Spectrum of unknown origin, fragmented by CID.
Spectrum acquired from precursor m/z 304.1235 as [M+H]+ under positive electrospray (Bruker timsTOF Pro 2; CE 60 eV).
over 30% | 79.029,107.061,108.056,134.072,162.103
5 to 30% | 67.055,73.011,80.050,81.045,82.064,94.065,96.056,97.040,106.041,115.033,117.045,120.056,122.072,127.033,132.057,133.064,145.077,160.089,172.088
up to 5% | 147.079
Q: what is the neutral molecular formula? C14H17N5OS
Connectivity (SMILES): Cc1cnc(NC(=O)C2CCCN(c3cnccn3)C2)s1
State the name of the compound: N-(5-methyl-1,3-thiazol-2-yl)-1-(pyrazin-2-yl)piperidine-3-carboxamide
